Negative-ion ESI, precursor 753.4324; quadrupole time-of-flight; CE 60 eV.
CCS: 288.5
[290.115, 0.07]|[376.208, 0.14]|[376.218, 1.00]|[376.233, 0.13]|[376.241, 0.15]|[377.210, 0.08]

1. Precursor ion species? [2M-H]-
2. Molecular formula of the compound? C22H27N5O
3. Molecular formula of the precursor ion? C44H53N10O2-
4. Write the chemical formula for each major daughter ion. 376.218 C22H26N5O-
